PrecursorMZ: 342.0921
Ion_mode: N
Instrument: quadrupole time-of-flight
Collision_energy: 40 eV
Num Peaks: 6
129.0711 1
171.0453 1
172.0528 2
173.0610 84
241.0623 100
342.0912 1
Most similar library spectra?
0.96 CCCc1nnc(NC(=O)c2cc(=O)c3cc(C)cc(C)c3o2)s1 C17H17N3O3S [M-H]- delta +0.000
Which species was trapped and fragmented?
[M-H]-
Candidate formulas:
C17H17N3O3S (+0.9 ppm), C9H13F4N7O3 (-6.5 ppm), C10H22N3O6PS (+7.8 ppm), C12H21ClF2N3O2P (-10.0 ppm); 77 CHNOPSFCl formulas within 10 ppm
Candidate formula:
C17H17N3O3S
Which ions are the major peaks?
173.0610 C11H9O2-
In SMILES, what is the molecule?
CCCc1nnc(NC(=O)c2cc(=O)c3cc(C)c(C)cc3o2)s1
Identify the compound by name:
6,7-dimethyl-4-oxo-N-(5-propyl-1,3,4-thiadiazol-2-yl)-4H-chromene-2-carboxamide
